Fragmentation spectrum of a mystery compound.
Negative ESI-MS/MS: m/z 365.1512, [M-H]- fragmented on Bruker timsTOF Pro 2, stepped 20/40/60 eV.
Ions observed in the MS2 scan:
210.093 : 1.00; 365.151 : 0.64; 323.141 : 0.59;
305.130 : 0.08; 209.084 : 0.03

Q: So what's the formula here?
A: C21H22N2O4
Q: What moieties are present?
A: amide, alcohol, benzene ring, pyrrolidine
Q: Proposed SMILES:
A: CC(=O)N1CC(O)CC1C(=O)Nc1cccc(-c2ccc3c(c2)CCO3)c1
